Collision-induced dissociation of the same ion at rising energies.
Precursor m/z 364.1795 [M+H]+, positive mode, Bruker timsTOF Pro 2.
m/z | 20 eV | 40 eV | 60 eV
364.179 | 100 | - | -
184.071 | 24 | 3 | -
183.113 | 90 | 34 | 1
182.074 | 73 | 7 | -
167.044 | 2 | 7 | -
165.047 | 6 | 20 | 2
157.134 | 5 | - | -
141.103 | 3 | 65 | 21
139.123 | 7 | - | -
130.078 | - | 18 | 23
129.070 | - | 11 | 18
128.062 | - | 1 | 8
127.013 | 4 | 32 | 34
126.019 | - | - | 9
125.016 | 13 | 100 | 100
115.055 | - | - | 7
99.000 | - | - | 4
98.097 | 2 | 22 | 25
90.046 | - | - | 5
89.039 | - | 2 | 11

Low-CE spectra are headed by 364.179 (C19H27ClN3O2+); high-CE spectra are headed by 125.016 (C7H6Cl+).
Formula: C19H26ClN3O2. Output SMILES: CC(=O)N1CCC(CNC(=O)N2CC(Cc3ccccc3Cl)C2)CC1.
